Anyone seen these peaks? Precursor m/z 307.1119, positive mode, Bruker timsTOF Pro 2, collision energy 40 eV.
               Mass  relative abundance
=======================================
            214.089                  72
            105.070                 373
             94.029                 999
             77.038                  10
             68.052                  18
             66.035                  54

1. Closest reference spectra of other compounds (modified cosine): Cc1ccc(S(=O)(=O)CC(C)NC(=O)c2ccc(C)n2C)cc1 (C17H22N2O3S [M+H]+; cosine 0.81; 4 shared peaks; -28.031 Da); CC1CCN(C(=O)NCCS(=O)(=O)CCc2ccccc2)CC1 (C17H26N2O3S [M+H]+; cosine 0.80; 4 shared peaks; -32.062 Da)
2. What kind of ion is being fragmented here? [M+H]+
3. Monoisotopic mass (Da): 306.1038
4. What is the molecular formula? C15H18N2O3S
5. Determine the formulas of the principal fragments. 214.089 C10H16NO2S+, 105.070 C8H9+, 94.029 C5H4NO+
6. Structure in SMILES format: [nH]1cccc1C(=O)NCCS(=O)(=O)CCc1ccccc1
